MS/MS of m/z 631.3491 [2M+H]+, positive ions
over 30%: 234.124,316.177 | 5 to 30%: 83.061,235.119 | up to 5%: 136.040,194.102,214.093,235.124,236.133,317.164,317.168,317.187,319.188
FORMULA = C16H21N5O2
PRECURSOR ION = C32H43N10O4+
RDBE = 9
SMILES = c1cn(C)c(C2CN(C(=O)c3cc(C)nc(O)c3)CCN2C)n1
NAME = 6-methyl-4-[4-methyl-3-(1-methyl-1H-imidazol-2-yl)piperazine-1-carbonyl]pyridin-2-ol
INSTRUMENT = Bruker timsTOF Pro 2
COLLISION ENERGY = stepped 20/40/60 eV
